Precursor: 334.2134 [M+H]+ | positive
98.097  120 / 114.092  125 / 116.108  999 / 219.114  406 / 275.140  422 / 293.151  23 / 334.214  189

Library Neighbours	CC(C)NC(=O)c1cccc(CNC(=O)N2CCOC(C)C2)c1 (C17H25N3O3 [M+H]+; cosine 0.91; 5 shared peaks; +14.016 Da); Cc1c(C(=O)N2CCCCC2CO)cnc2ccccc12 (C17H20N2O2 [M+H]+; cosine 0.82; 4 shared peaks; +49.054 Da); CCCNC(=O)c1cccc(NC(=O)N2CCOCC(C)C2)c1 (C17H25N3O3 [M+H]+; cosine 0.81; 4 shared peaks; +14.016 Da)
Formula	C18H27N3O3
Precursor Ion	C18H28N3O3+
Fragments	275.140 C15H19N2O3+; 219.114 C12H15N2O2+; 116.108 C6H14NO+; 114.092 C6H12NO+; 98.097 C6H12N+
Groups	amide; urea; benzene ring; morpholine
Smiles	CC(C)NC(=O)c1cccc(CNC(=O)N2CC(C)OC(C)C2)c1
Instrument	Bruker timsTOF Pro 2
Collision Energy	20 eV
Ccs	186.0
